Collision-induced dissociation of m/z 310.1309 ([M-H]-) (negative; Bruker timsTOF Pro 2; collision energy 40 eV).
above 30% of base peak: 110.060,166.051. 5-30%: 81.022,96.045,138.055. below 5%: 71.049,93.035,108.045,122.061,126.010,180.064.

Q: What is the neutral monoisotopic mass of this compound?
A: 311.1369
Q: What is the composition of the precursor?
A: C15H20NO6-
Q: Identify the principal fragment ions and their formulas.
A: 166.051 C8H8NO3-, 138.055 C7H8NO2-, 110.060 C6H8NO-, 96.045 C5H6NO-, 81.022 C4H3NO-
Q: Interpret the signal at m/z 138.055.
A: C7H8NO2-
Q: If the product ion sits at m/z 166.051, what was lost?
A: C7H12O3
Q: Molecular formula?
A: C15H21NO6
Q: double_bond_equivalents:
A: 6
Q: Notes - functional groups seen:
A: carboxylic acid, amide, furan
Q: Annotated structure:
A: Cc1oc(CNC(=O)C(C)OCC2CCCO2)cc1C(=O)O
